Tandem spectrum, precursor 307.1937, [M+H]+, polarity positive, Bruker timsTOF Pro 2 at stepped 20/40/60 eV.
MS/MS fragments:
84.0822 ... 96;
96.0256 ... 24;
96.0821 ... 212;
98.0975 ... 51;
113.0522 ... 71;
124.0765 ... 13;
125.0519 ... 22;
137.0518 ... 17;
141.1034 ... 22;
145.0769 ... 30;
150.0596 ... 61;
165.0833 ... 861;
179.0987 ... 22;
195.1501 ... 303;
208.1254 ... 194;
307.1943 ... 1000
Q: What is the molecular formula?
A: C16H23FN4O
Q: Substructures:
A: amide; tertiary amine; aniline nitrogen; pyridine; piperidine; pyrrolidine; aryl fluoride
Q: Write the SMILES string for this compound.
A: O=C(CN1CCC(Nc2ncccc2F)CC1)N1CCCC1
